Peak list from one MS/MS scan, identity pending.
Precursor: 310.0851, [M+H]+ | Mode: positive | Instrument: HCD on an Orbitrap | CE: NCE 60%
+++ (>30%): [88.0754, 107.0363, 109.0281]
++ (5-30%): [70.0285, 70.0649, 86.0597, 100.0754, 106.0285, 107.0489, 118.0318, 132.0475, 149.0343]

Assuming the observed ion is [M+H]+, M is 310.0851 - 1.0073 = 309.0778 Da.
There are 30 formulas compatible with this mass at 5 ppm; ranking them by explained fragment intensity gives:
C13H15N3O4S -1.6 ppm, 100%
C8H16ClN7O2S +1.1 ppm, 97%
C12H18F2NO2PS +4.6 ppm, 97%
C11H9F2N7O2 -2.4 ppm, 87%
C12H13FN5O2P -4.1 ppm, 87%
Fragment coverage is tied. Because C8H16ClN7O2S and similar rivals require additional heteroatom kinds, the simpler C13H15N3O4S is chosen (-1.6 ppm; RDBE 8).
Peak-by-peak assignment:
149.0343 C7H5N2O2+, loss of C6H11NO2S
132.0475 C5H10NOS+, loss of C8H6N2O3
118.0318 C4H8NOS+, loss of C9H8N2O3
109.0281 C6H5O2+, loss of C7H11N3O2S
100.0754 C5H10NO+, loss of C8H6N2O3S; methylene-morpholinium
88.0754 C4H10NO+, loss of C9H6N2O3S
86.0597 C4H8NO+, loss of C9H8N2O3S
70.0649 C4H8N+, loss of C9H8N2O4S
70.0285 C3H4NO+, loss of C10H12N2O3S
Explained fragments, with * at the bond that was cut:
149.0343 *c1nnc(-c2ccoc2C)o1
88.0754 *N1CCOCC1
86.0597 *N1CCOCC1
The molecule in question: 2-{[5-(2-methylfuran-3-yl)-1,3,4-oxadiazol-2-yl]sulfanyl}-1-(morpholin-4-yl)ethanone (C13H15N3O4S), SMILES Cc1occc1-c1nnc(SCC(=O)N2CCOCC2)o1.
